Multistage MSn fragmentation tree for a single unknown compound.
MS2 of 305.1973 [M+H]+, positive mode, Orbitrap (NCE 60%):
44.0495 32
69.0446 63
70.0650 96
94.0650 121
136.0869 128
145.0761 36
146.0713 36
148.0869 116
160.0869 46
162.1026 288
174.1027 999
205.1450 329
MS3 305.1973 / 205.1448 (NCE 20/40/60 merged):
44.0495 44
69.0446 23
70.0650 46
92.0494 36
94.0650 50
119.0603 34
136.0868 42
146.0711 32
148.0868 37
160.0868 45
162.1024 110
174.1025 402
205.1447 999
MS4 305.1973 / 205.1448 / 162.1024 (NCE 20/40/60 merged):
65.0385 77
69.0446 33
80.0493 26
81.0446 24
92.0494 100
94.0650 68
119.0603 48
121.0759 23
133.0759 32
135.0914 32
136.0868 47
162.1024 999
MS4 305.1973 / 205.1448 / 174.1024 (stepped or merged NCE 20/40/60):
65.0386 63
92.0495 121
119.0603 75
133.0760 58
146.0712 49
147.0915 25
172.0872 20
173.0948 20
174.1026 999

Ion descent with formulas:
C16H25N4O2+, minus C5H8O2 gives C11H17N4+, minus C2H5N gives C9H12N3+
C16H25N4O2+, minus C5H8O2 gives C11H17N4+, minus CH5N gives C10H12N3+
{"formula": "C16H24N4O2", "smiles": "CN(C(=O)OC(C)(C)C)C1CN(c2cc3c(nn2)CCC3)C1"}
